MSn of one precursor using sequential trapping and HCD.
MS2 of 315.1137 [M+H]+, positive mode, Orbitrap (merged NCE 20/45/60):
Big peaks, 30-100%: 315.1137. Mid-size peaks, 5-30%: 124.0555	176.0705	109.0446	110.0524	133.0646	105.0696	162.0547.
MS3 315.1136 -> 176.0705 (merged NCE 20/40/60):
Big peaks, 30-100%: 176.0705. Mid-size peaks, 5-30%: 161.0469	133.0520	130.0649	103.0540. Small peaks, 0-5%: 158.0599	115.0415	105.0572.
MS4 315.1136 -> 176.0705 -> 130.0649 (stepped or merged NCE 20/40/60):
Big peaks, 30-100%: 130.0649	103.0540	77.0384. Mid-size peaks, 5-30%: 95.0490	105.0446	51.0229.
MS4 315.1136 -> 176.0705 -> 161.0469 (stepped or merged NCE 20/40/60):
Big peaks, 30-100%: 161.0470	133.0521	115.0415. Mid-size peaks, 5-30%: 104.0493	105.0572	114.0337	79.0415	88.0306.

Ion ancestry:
C17H16FN2O3+ -(C7H6FNO)-> C10H10NO2+ -(CH2O2)-> C9H8N+
C17H16FN2O3+ -(C7H6FNO)-> C10H10NO2+ -(CH3)-> C9H7NO2+
1. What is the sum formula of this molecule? C17H15FN2O3
2. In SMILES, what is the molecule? O=C(COc1cccc2c1CCNC2=O)Nc1ccc(F)cc1
